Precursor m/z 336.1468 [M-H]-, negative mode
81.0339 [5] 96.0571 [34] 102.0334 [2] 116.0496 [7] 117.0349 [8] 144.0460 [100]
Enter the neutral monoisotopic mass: 337.1539. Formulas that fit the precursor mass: C18H19N5O2 (+0.6 ppm), C17H23NO6 (+4.6 ppm), C14H27NO6S (-5.4 ppm); 37 CHNOPSFCl formulas within 10 ppm. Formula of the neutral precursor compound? C18H19N5O2. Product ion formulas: 144.0460 C9H6NO-, 116.0496 C8H6N-, 96.0571 C4H6N3-, 81.0339 C5H5O-. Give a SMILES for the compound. c1cccc(-c2ncc(C(=O)NC3CCCn4nc(CC)nc43)o2)c1. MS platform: Bruker timsTOF Pro 2. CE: 40 eV. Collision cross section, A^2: 191.8.
